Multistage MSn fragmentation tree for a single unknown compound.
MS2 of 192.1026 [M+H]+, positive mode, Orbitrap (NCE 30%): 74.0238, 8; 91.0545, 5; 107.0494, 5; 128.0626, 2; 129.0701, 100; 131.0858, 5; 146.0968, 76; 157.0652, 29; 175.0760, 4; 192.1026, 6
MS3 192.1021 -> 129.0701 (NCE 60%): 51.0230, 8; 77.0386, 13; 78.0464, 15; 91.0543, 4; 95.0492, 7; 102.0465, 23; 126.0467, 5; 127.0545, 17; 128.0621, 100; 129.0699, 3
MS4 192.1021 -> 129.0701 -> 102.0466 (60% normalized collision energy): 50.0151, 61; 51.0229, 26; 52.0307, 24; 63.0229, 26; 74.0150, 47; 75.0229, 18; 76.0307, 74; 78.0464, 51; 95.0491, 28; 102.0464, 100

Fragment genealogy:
C11H14NO2+ -(CH5NO2)-> C10H9+ -(C2H3)-> C8H6+
formula	C11H13NO2
smiles	O=C(O)C1CCC(c2ccccc2)N1
